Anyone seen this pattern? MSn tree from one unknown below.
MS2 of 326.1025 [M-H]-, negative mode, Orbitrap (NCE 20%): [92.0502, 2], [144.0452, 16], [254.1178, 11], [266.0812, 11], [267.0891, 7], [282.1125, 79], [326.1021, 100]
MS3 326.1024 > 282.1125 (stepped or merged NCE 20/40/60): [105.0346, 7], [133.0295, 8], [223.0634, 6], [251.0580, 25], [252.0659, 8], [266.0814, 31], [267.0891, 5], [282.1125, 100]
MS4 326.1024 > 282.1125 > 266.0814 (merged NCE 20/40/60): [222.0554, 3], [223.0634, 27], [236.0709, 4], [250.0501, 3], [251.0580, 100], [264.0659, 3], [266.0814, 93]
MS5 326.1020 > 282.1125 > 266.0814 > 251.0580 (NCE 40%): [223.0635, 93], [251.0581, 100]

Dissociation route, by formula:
C18H16NO5- -(CO2)-> C17H16NO3- -(CH4)-> C16H12NO3- -(CH3)-> C15H9NO3-
Neutral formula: C18H17NO5
Compound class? Cinnamic acids and derivatives / Cinnamic acid amides
Give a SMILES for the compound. COc1ccc(C=CC(=O)Nc2ccccc2C(=O)O)cc1OC
Name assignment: tranilast
